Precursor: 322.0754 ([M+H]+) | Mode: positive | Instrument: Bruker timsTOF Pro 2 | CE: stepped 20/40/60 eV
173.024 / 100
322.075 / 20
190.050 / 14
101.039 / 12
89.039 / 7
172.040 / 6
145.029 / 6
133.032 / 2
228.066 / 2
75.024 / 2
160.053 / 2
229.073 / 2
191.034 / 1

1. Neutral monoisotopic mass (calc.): 321.0671
2. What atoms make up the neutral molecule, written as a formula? C15H15NO5S
3. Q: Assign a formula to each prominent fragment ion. 190.050 C10H8NO3+; 173.024 C10H5O3+; 172.040 C10H6NO2+; 145.029 C9H5O2+; 101.039 C8H5+
4. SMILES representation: CC1(NC(=O)c2cc3ccccc3oc2=O)CCS(=O)(=O)C1
